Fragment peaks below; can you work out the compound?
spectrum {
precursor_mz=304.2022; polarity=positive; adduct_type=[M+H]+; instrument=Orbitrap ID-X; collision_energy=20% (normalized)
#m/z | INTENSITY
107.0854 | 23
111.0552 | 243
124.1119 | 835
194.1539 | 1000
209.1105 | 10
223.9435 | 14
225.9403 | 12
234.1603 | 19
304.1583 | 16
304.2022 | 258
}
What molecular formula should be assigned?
C17H25N3O2
Structure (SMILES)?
Cc1cnc(OCC23CCCC2CN(C(=O)C(C)C)C3)nc1
Proper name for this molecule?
1-(3a-{[(5-methylpyrimidin-2-yl)oxy]methyl}-octahydrocyclopenta[c]pyrrol-2-yl)-2-methylpropan-1-one
